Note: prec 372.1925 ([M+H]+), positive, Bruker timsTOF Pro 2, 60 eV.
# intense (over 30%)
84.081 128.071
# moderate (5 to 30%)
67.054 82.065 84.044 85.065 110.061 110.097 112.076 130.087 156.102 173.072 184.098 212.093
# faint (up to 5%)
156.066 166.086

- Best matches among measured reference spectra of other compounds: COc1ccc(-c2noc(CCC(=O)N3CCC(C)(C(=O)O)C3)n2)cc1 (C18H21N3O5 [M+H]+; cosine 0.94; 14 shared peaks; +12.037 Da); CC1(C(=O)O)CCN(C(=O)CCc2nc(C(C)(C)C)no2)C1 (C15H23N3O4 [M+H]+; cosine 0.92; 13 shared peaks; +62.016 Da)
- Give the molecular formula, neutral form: C20H25N3O4
- PRECURSOR_FORMULA: C20H26N3O4+
- Exercise: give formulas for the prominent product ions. 184.098 C9H14NO3+, 128.071 C6H10NO2+, 84.081 C5H10N+
- In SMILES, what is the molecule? C1(C)(C(=O)O)CCN(C(=O)CCc2nc(-c3ccc(C(C)C)cc3)no2)C1
- Name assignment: 3-methyl-1-(3-{3-[4-(propan-2-yl)phenyl]-1,2,4-oxadiazol-5-yl}propanoyl)pyrrolidine-3-carboxylic acid
